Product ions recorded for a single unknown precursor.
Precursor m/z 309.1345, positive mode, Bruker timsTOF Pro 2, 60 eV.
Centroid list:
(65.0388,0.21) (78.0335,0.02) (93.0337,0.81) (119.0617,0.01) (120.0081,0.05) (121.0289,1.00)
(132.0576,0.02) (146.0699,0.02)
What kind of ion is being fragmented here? [M+H]+. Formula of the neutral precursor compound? C17H16N4O2. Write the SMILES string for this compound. N#Cc1ccc(N2CCN(C(=O)c3ccc(O)cc3)CC2)cn1.
